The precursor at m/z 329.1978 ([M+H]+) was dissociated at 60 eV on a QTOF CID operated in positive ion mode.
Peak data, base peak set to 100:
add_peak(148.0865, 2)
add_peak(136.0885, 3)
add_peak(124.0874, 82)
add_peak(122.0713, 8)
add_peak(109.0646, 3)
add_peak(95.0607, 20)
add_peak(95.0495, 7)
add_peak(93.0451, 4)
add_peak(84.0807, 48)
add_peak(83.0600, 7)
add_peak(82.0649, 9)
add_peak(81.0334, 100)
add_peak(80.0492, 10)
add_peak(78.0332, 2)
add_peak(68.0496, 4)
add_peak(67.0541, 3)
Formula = C18H24N4O2
Smiles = Cc1ccc(N(C)C2CCN(C(=O)CCc3ccco3)CC2)nn1
